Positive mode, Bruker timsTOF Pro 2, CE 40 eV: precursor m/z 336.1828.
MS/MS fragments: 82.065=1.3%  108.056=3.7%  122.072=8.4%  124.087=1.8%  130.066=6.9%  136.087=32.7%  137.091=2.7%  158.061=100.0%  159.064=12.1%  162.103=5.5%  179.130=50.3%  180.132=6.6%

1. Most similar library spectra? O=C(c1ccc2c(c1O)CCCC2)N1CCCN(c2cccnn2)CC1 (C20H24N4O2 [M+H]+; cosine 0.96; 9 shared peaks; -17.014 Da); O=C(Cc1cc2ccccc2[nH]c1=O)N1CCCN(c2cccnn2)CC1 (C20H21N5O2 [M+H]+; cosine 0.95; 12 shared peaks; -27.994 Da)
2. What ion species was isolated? [M+H]+
3. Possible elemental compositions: C19H21N5O (+2.7 ppm), C16H25N5OS (-7.3 ppm), C16H31ClNO2P (-7.7 ppm); 26 CHNOPSFCl formulas within 10 ppm
4. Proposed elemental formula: C19H21N5O
5. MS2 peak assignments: 179.130 C9H15N4+; 158.061 C10H8NO+; 136.087 C7H10N3+
6. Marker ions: 130.066 = indolylmethyl (quinolinium)
7. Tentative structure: Cc1[nH]c2ccccc2c1C(=O)N1CCCN(c2cccnn2)CC1
